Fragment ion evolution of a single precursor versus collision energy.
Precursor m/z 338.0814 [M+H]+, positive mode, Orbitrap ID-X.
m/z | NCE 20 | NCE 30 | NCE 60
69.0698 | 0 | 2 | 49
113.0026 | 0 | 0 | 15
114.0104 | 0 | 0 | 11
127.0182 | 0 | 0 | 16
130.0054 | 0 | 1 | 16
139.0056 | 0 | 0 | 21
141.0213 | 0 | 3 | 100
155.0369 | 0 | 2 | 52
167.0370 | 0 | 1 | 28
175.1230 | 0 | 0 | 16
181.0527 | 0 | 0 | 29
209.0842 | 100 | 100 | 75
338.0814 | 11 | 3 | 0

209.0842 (C11H14ClN2+) rules the low-energy spectrum, and 141.0213 (C6H6ClN2+) rules the high-energy one.
{"fragments": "209.0842 C11H14ClN2+; 181.0527 C9H10ClN2+; 175.1230 C11H15N2+; 167.0370 C8H8ClN2+; 155.0369 C7H8ClN2+; 141.0213 C6H6ClN2+; 139.0056 C6H4ClN2+; 130.0054 C5H5ClNO+", "formula": "C16H17Cl2N3O", "smiles": "Clc1cnccc1OCC1CCN(c2ccncc2Cl)CC1", "name": "3-chloro-4-(4-{[(3-chloropyridin-4-yl)oxy]methyl}piperidin-1-yl)pyridine"}
